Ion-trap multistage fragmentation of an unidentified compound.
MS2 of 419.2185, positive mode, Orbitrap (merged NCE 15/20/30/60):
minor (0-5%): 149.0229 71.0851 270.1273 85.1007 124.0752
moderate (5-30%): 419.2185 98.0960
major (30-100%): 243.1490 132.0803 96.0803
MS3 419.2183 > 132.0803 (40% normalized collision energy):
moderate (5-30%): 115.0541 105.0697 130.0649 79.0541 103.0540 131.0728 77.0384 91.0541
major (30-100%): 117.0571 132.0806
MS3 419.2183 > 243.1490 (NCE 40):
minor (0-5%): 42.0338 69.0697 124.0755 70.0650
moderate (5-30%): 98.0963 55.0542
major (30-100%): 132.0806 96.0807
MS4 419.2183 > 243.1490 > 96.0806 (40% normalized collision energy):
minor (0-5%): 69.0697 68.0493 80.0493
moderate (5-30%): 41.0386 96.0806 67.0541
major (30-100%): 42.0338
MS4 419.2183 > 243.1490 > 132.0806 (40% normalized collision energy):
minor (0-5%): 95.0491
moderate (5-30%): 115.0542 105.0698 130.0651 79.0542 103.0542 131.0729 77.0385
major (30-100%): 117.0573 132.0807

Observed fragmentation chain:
C23H27N6O2+ -(C14H17N5O2)-> C9H10N+
C23H27N6O2+ -(C8H8N4O)-> C15H19N2O+ -(C9H9NO)-> C6H10N+
C23H27N6O2+ -(C8H8N4O)-> C15H19N2O+ -(C6H9NO)-> C9H10N+
{"adduct": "[M+H]+", "formula": "C23H26N6O2", "smiles": "c12ccccc1CCN2C(=O)CN1CCC(Oc2ncc(-c3cnn(C)c3)cn2)CC1", "name": "1-(2,3-dihydro-1H-indol-1-yl)-2-(4-{[5-(1-methyl-1H-pyrazol-4-yl)pyrimidin-2-yl]oxy}piperidin-1-yl)ethan-1-one"}
